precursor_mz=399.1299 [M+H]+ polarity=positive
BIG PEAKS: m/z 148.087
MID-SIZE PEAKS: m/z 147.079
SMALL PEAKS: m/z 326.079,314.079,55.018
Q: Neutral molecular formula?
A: C17H20F2N4O3S
Q: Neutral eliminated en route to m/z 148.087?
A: C9H11F2NO3S
Q: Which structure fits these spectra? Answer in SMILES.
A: CCC(=O)NCc1nc2c(n1C)CN(S(=O)(=O)c1ccc(F)cc1F)CC2
Q: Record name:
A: N-{[5-(2,4-DIFLUOROBENZENESULFONYL)-3-METHYL-3H,4H,5H,6H,7H-IMIDAZO[4,5-C]PYRIDIN-2-YL]METHYL}PROPANAMIDE
Q: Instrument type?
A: Orbitrap ID-X
Q: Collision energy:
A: NCE 45
